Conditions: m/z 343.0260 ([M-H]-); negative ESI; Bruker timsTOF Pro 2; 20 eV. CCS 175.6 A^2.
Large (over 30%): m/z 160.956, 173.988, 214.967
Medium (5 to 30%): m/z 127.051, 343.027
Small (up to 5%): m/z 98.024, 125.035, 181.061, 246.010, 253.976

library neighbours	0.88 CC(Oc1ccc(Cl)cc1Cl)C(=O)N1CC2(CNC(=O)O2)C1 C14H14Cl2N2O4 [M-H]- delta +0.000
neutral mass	344.0331
formula	C14H14Cl2N2O4
fragments	214.967 C9H5Cl2O2-; 173.988 C7H6Cl2N-; 160.956 C6H3Cl2O-
smiles	CC(Oc1ccc(Cl)c(Cl)c1)C(=O)N1CC2(CNC(=O)O2)C1
